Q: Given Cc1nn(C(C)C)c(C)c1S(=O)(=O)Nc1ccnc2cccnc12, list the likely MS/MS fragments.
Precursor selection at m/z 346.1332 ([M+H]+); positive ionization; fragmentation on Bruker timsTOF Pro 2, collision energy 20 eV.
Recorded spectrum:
# ProductMz	Abund	Ion
139.1233	52	C8H15N2+
201.0691	8	C8H13N2O2S+
208.0178	67	C8H6N3O2S+
210.0148	4
346.1338	100	C16H20N5O2S+
CCS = 184.1
